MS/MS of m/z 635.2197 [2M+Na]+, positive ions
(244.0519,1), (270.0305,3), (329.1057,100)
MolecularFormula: C14H18N4O2S. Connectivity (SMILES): COc1cccc(Cc2nnc(NC(=O)NC(C)C)s2)c1. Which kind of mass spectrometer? Bruker timsTOF Pro 2. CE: stepped 20/40/60 eV. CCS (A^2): 230.2.
